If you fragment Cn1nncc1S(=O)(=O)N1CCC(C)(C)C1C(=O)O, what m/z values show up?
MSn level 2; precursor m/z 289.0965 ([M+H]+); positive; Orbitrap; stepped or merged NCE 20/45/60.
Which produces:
54.0337 11 C3H4N+
55.0540 2 C4H7+
82.0398 24 C3H4N3+
83.0475 11 C3H5N3+
84.0553 16 C3H6N3+
96.0805 4 C6H10N+
98.0961 26 C6H12N+
99.0424 5
175.0284 4 C4H7N4O2S+
289.0967 100 C10H17N4O4S+
